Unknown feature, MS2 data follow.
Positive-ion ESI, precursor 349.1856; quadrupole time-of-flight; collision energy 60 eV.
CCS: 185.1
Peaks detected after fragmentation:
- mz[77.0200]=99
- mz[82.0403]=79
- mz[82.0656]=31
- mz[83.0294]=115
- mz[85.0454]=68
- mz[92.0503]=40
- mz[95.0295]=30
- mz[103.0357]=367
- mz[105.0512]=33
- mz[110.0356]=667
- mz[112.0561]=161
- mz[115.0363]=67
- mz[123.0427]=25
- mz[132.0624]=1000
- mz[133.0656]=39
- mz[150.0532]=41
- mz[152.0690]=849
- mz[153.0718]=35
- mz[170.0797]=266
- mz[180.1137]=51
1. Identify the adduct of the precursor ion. [M+H]+
2. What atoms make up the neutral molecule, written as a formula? C15H23F3N4O2
3. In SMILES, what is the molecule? CC(C)CCn1ccc(NC(=O)N2CCC(O)(C(F)(F)F)CC2)n1
